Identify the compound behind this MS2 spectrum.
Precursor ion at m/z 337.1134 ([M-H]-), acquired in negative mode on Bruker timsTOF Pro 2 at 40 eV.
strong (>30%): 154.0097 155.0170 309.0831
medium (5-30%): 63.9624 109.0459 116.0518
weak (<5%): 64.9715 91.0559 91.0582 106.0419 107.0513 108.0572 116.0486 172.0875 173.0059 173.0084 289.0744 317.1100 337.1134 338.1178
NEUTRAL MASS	338.1213
PRECURSOR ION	C15H18FN4O2S-
FRAGMENTS	309.0831 C13H14FN4O2S-; 155.0170 C7H7O2S-; 109.0459 C7H6F-
NEUTRAL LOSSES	C2H4 (ethylene) to 309.0831
FORMULA	C15H19FN4O2S
RDBE	8
SMILES	c1(S(=O)(=O)NCc2nnc(C3CCC3)n2C)c(C)cccc1F
